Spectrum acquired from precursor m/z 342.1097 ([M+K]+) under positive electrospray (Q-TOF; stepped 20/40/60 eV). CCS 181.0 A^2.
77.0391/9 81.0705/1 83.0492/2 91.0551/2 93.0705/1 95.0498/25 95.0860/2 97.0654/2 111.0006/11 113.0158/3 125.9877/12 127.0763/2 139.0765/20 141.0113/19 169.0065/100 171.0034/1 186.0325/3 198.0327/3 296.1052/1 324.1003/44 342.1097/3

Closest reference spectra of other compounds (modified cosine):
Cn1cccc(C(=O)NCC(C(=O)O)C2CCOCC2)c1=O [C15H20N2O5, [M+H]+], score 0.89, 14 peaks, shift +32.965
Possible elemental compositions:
C17H21NO4 (-1.7 ppm), C18H22FNS (+2.8 ppm), C7H23Cl2N9 (+3.9 ppm), C9H22FN3O7 (+7.8 ppm); 24 CHNOPSFCl formulas within 10 ppm
Which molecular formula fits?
C17H21NO4
Assign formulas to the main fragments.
324.1003 C17H19KNO3+; 198.0327 C10H9KNO+; 186.0325 C9H9KNO+; 169.0065 C9H6KO+; 139.0765 C8H11O2+; 95.0498 C6H7O+; 77.0391 C6H5+
Which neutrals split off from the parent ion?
H2O (water) to 324.1003
Translate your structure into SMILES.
CC1(C)CN(C(=O)CC2OC(=O)c3ccccc32)CCCO1
